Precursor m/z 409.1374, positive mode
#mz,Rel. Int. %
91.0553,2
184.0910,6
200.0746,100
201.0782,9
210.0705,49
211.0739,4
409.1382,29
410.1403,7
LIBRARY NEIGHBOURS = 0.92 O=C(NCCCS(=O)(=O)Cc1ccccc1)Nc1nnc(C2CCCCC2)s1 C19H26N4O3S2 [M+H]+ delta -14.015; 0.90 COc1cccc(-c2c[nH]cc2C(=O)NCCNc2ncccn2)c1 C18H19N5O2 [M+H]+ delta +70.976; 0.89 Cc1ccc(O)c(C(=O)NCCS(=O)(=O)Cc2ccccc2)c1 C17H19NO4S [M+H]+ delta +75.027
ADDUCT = [M+H]+
CANDIDATE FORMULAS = C18H24N4O3S2 (+2.8 ppm), C15H22F2N4O5S (+5.5 ppm), C18H27ClF2N2S2 (+7.1 ppm); 191 CHNOPSFCl formulas within 10 ppm
FORMULA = C18H24N4O3S2
RDBE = 9
SMILES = c1ccccc1CS(=O)(=O)CCNC(=O)Nc1nnc(C2CCCCC2)s1
INSTRUMENT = Bruker timsTOF Pro 2
COLLISION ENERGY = 20 eV
CCS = 200.6
